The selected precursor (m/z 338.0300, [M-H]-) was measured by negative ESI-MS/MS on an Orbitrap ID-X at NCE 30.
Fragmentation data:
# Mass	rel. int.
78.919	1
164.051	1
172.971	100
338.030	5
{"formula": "C14H15BrFN3O", "smiles": "Cc1nn(CCC(=O)Nc2ccc(F)cc2)c(C)c1Br"}
